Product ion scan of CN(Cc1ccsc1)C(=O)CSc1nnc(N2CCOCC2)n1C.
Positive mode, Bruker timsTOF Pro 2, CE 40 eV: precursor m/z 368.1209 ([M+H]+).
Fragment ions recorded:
97.0110 65
99.0065 3
113.0060 4
114.0556 25
127.0870 12
168.0777 100
169.1090 3
199.0653 8
241.0762 26
Collision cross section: 188.4
